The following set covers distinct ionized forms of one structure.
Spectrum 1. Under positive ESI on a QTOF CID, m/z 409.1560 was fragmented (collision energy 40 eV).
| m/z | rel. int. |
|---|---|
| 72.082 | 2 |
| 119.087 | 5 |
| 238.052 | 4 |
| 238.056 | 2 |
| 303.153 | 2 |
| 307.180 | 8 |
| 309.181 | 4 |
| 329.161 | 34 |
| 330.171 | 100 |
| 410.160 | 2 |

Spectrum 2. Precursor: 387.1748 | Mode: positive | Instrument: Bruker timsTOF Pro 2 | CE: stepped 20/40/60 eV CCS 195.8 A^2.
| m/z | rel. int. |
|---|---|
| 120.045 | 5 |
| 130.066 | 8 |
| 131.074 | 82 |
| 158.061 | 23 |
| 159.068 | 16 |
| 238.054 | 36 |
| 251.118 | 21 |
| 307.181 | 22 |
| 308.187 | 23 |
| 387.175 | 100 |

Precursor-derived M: 386.1668 from 409.1560 as [M+Na]+; 386.1675 from 387.1748 as [M+H]+.
Molecular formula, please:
C21H26N2O3S
What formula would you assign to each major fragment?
from the [M+H]+ precursor, 308.187 C20H24N2O+, 307.181 C20H23N2O+, 238.054 C11H12NO3S+, 158.061 C10H8NO+, 131.074 C9H9N+
Proposed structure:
CCCCN(C(=O)c1ccc2c(c1)CCCN2S(C)(=O)=O)c1ccccc1
